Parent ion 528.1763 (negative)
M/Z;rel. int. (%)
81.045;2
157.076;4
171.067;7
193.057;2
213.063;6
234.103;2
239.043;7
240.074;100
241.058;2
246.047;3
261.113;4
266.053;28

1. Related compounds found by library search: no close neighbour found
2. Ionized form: [M-H]-
3. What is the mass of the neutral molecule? 529.1838
4. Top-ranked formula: C28H22F3N7O
5. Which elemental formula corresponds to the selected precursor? C28H21F3N7O-
6. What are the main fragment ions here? 261.113 C16H13N4-
7. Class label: Anilides
8. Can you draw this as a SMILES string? Cc1cn(-c2cc(NC(=O)c3ccc(C)c(Nc4nccc(-c5cccnc5)n4)c3)cc(C(F)(F)F)c2)cn1
9. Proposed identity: Nilotinib
10. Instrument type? Orbitrap ID-X
11. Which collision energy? NCE 60
